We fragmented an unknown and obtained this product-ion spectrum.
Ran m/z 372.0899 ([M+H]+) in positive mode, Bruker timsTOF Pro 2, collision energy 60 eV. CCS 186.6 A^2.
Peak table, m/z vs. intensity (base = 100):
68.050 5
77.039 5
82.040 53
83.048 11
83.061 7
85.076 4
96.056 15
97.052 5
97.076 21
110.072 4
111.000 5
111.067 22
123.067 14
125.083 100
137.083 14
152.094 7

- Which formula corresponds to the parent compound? C14H18ClN5O3S
- What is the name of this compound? 1-(5-chloro-2-methoxybenzenesulfonyl)-4-[(1H-1,2,4-triazol-3-yl)methyl]piperazine
- Output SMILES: COc1ccc(Cl)cc1S(=O)(=O)N1CCN(Cc2nc[nH]n2)CC1
